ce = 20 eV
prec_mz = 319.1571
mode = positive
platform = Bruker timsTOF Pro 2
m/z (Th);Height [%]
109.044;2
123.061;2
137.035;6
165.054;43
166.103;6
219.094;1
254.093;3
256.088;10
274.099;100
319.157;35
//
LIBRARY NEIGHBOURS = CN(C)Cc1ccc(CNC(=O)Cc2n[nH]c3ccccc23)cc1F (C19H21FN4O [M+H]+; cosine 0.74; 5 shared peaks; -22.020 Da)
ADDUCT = [M+H]+
CANDIDATE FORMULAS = C18H23ClN2O (-0.2 ppm), C16H19FN4O2 (+1.9 ppm), C14H24FN2O3P (-3.2 ppm), C15H23FO6 (+6.2 ppm); 37 CHNOPSFCl formulas within 10 ppm
FORMULA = C16H19FN4O2
NEUTRAL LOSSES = C2H7N (dimethylamine or ethylamine) to 274.099
SMILES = Fc1cc(CNC(=O)c2ccc(OC)nn2)ccc1CN(C)C
